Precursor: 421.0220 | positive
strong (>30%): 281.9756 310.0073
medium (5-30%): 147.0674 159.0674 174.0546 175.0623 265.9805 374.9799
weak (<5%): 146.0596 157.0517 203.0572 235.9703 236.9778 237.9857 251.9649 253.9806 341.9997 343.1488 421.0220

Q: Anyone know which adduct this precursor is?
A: [M+H]+
Q: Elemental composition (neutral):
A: C18H17BrN2O3S
Q: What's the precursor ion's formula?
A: C18H18BrN2O3S+
Q: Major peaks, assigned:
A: 374.9799 C16H12BrN2O2S+; 310.0073 C13H13BrNO3+; 281.9756 C11H9BrNO3+
Q: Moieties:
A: ester; phenol; thioether; benzene ring; pyridine; indole; aryl bromide
Q: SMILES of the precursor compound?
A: CCOC(=O)c1c(CSc2ccccn2)n(C)c2cc(Br)c(O)cc12
Q: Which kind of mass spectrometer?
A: Orbitrap ID-X
Q: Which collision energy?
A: stepped or merged NCE 15/20/60
